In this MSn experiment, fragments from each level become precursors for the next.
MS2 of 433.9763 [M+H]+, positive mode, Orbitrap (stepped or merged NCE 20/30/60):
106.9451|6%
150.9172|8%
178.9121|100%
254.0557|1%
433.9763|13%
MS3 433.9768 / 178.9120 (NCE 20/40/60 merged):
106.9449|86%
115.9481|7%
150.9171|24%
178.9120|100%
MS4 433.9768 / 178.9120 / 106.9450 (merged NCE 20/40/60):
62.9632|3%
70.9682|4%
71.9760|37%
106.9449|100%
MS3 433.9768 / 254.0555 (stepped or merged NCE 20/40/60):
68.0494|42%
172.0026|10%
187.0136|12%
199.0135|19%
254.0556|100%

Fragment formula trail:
C16H12Cl2F2N3OS2+, minus C11H11F2N3S gives C5HCl2OS+
C16H12Cl2F2N3OS2+, minus C5H2Cl2OS gives C11H10F2N3S+
formula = C16H11Cl2F2N3OS2
smiles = C(=O)(c1cc(Cl)sc1Cl)N1CCN(c2nc3c(F)cc(F)cc3s2)CC1
